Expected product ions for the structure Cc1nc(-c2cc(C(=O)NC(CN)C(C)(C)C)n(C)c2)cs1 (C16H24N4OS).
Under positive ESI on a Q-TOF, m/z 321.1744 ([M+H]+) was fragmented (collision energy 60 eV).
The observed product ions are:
92.050 9 C6H6N+
94.065 8 C6H8N+
94.995 13
104.050 16
109.011 22
136.022 100
138.038 8
150.038 8
162.025 26 C8H6N2S+
177.049 20 C9H9N2S+
190.020 14 C9H6N2OS+
205.044 27 C10H9N2OS+
CCS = 186.8
